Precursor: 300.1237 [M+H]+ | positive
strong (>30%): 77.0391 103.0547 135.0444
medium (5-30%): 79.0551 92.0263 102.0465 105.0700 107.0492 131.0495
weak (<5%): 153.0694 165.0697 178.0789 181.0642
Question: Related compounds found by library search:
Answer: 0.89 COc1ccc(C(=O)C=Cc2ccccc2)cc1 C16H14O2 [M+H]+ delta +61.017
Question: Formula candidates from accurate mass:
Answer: C17H17NO4 (+2.2 ppm), C9H21N3O6S (+4.4 ppm), C11H22ClNO6 (+9.6 ppm); 33 CHNOPSFCl formulas within 10 ppm
Question: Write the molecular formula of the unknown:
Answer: C17H17NO4
Question: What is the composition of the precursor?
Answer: C17H18NO4+
Question: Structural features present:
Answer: carboxylic acid, amide, methoxy, benzene ring
Question: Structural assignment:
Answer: COc1ccc(C(=O)NCCc2cccc(C(=O)O)c2)cc1
Question: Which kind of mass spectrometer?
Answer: Bruker timsTOF Pro 2
Question: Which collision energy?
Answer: 60 eV
Question: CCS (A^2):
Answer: 167.1
